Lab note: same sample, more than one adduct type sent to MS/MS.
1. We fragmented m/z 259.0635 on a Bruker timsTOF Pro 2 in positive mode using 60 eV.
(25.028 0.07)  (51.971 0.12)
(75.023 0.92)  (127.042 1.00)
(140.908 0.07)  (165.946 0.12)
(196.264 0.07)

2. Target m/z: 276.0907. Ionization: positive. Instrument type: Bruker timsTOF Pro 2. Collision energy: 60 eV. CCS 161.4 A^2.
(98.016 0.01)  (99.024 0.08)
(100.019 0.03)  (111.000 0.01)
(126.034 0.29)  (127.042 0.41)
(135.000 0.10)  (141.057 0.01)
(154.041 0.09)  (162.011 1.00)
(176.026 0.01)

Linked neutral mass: 275.0828 from 259.0635 as [M+H-NH3]+; 275.0834 from 276.0907 as [M+H]+
Question: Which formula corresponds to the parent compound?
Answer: C14H14ClN3O
Question: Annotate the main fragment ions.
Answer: from the [M+H]+ precursor, 162.011 C9H5ClN+; 127.042 C9H5N+; 126.034 C9H4N+
Question: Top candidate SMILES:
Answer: NC1CCN(C(=O)c2ccc3ccc(Cl)cc3n2)C1
